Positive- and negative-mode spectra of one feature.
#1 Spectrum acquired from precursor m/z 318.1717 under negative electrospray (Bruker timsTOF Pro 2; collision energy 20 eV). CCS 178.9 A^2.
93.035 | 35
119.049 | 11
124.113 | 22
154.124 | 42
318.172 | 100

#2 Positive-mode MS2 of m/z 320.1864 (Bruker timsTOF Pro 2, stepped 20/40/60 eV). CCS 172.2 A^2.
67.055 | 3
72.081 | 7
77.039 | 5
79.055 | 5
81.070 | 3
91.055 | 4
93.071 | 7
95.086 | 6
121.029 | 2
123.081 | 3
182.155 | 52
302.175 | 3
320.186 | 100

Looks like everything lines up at 319.1790 from 318.1717 as [M-H]-, 319.1791 from 320.1864 as [M+H]+ neutral.
Q: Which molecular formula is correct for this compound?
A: C18H25NO4
Q: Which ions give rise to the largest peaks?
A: from the [M-H]- precursor, 154.124 C9H16NO-, 124.113 C8H14N-, 119.049 C8H7O-, 93.035 C6H5O-
Q: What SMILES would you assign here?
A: O=C(O)c1ccccc1OCCN1CCCC2(CCOCC2)C1
